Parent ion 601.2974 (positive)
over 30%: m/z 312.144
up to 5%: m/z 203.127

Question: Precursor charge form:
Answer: [2M+Na]+
Question: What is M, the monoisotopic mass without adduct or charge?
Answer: 289.1539
Question: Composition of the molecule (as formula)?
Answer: C14H19N5O2
Question: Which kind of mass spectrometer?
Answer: Bruker timsTOF Pro 2
Question: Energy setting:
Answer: 40 eV
Question: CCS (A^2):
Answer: 239.6
